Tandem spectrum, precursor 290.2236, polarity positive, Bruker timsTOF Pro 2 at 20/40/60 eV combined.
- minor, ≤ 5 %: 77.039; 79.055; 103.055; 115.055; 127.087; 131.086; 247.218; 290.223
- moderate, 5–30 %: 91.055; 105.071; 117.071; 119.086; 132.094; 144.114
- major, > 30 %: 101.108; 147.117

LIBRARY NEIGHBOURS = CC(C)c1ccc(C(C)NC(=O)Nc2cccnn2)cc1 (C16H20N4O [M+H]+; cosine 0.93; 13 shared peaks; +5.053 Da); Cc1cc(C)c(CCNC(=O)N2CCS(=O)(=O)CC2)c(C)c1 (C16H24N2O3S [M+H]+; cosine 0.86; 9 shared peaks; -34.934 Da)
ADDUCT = [M+H]+
FORMULA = C17H27N3O
FRAGMENTS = 147.117 C11H15+; 144.114 C6H14N3O+; 132.094 C10H12+; 119.086 C9H11+; 117.071 C9H9+; 105.071 C8H9+; 101.108 C5H13N2+; 91.055 C7H7+
DIAGNOSTIC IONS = 91.055 = benzyl/tropylium
GROUPS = tertiary amine; urea; benzene ring
SMILES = C1CN(C(C)c2ccc(C(C)C)cc2)CCCN1C(N)=O
